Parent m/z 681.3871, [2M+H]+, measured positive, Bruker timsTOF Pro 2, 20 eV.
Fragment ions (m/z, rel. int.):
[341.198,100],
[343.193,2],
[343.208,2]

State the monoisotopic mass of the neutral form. 340.1899. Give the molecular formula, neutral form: C19H24N4O2.
